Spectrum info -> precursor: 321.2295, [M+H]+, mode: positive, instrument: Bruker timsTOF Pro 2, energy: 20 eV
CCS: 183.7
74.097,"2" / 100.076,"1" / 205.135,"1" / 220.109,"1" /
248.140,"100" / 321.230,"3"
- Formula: C17H28N4O2
- Fragment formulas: 248.140 C13H18N3O2+
- Substructure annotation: urea, pyridine, piperidine
- Candidate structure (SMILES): CCOc1cccc(N2CCC(NC(=O)N(C)C(C)C)CC2)n1
